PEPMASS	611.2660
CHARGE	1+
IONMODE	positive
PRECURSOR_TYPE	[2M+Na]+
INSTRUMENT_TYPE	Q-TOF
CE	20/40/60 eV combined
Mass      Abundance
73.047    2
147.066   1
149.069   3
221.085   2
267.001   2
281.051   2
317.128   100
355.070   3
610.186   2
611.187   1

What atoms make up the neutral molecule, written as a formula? C15H19FN2O3. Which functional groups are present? amide, benzene ring, piperidine, aryl fluoride. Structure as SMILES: c1c(F)ccc(C)c1OCC(=O)N1CCCC(C(N)=O)C1.
